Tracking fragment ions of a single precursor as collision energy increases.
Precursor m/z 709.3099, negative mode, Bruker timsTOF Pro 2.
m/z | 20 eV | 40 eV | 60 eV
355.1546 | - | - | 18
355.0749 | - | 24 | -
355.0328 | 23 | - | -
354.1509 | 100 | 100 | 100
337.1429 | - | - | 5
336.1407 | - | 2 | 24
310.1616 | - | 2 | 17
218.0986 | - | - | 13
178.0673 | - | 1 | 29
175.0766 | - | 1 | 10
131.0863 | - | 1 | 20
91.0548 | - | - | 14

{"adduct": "[2M-H]-", "fragments": "354.1509 C21H21FNO3-, 336.1407 C21H19FNO2-, 310.1616 C20H21FNO-, 218.0986 C13H13FNO-, 178.0673 C10H9FNO-, 131.0863 C10H11-, 91.0548 C7H7-", "formula": "C21H22FNO3", "smiles": "O=C(O)CCC(Cc1ccccc1)NC(=O)C1CC1c1cccc(F)c1"}
